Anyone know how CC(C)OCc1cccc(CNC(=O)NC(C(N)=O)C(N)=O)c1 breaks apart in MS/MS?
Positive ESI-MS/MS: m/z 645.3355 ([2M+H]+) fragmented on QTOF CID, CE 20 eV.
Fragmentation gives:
m/z, rel_int, Annotation
323.1720, 100, C15H23N4O4+
306.1454, 39, C15H20N3O4+
118.0621, 17, C3H8N3O2+
263.1145, 15, C12H15N4O3+
